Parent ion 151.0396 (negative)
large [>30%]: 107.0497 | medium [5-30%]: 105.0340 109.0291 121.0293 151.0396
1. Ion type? [M-H]-
2. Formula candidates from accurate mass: C6H10F2S (-1.7 ppm), C3H9ClN4O (+2.6 ppm), C8H8O3 (-3.1 ppm)
3. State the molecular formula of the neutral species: C8H8O3
4. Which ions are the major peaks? 121.0293 C7H5O2-; 107.0497 C7H7O-; 105.0340 C7H5O-
5. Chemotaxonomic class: Benzenoids > Benzene and substituted derivatives > Benzoic acids and derivatives
6. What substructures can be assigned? carboxylic acid; alcohol; benzene ring
7. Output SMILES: O=C(O)c1ccccc1CO
8. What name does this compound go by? 2-(HYDROXYMETHYL)BENZOIC ACID
9. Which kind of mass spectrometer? Orbitrap ID-X
10. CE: NCE 30%
